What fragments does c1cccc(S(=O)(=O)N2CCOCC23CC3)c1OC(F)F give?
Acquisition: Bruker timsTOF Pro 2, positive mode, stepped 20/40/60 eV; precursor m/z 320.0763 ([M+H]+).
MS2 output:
Moderate (5 to 30%): 230.0288	206.9938	128.0719	113.0836	75.0235	70.0658	68.0497. Major (over 30%): 320.0767	112.0764	96.0812	95.0299.
Ion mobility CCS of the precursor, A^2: 157.2
